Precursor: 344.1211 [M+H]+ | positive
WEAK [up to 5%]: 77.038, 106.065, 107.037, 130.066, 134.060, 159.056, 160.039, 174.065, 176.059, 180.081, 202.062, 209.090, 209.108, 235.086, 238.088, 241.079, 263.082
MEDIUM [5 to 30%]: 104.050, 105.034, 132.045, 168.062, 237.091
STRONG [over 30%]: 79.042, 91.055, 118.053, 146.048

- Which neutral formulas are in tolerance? C18H15F2N3O2 (+1.7 ppm), C7H18ClF4N7O2 (-2.4 ppm), C11H20F2N3O5P (+8.6 ppm), C16H23FNO2PS (-9.6 ppm), C16H23ClNO3P (+10.0 ppm); 70 CHNOPSFCl formulas within 10 ppm
- Formula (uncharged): C18H15F2N3O2
- Which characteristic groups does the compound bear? amide, benzene ring, pyridine
- SMILES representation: O=C(c1cc(-c2ccncc2)on1)N(Cc1ccccc1)CC(F)F
- Compound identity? N-benzyl-N-(2,2-difluoroethyl)-5-(pyridin-4-yl)-1,2-oxazole-3-carboxamide
- Which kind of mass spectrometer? Bruker timsTOF Pro 2
- Energy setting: 40 eV
- CCS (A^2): 190.4
